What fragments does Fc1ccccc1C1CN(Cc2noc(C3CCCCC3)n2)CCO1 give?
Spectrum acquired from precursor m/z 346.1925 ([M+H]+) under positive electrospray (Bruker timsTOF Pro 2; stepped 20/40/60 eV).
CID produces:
Ion m/z	Intensity	ion
194.0991	1.000	C11H13FNO+
164.0879	0.233	C10H11FN+
346.1937	0.149	C19H25FN3O2+
109.0454	0.131	C7H6F+
135.0549	0.065	C7H7N2O+
103.0549	0.059
236.1203	0.055	C12H15FN3O+
136.0566	0.055	C8H7FN+
123.0611	0.054	C8H8F+
148.0568	0.041	C9H7FN+
149.0642	0.024	C9H8FN+
